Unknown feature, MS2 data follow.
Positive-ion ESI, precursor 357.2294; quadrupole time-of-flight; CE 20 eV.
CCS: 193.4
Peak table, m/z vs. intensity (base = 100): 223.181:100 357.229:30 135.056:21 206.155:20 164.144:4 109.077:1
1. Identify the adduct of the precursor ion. [M+H]+
2. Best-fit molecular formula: C20H28N4O2
3. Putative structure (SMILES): CC(=O)NC1(CNC(=O)Nc2ccnc(C)c2)C2CC3CC(C2)CC1C3
